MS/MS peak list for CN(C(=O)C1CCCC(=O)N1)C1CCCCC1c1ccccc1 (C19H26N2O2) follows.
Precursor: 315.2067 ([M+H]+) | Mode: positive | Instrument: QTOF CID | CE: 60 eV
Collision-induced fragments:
65.039 4 C5H5+
70.065 3 C4H8N+
79.055 2 C6H7+
81.070 4 C6H9+
91.055 100 C7H7+
98.060 13 C5H8NO+
115.055 4 C9H7+
117.070 6 C9H9+
